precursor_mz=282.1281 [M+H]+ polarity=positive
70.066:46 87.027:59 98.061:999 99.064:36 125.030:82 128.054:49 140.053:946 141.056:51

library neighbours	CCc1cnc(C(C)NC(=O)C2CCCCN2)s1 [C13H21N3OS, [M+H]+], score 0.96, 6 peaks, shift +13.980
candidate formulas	C13H16F5N (+1.9 ppm), C10H17F6NO (-2.2 ppm), C13H19N3O2S (+3.6 ppm), C15H20ClNO2 (+9.1 ppm); 21 CHNOPSFCl formulas within 10 ppm
formula	C13H19N3O2S
smiles	CCc1cnc(CCNC(=O)C2CCC(=O)N2C)s1
name	N-[2-(5-ethyl-1,3-thiazol-2-yl)ethyl]-1-methyl-5-oxopyrrolidine-2-carboxamide
instrument	Bruker timsTOF Pro 2
collision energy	40 eV
